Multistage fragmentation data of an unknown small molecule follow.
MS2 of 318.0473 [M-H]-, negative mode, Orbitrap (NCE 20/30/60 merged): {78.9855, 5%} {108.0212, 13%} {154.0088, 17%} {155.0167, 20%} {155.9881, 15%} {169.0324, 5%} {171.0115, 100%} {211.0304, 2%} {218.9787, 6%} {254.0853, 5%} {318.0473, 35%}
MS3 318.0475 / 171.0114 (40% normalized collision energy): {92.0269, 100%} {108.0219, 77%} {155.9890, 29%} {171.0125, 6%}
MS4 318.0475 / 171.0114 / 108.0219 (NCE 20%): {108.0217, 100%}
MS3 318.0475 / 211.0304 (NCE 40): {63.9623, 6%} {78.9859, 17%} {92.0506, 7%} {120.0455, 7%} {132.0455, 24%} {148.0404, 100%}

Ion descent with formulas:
C12H16NO5S2-, minus C3H7O2S gives C9H9NO3S-
FORMULA	C12H17NO5S2
SMILES	CS(=O)(=O)c1ccc(S(=O)(=O)NC2(CO)CCC2)cc1
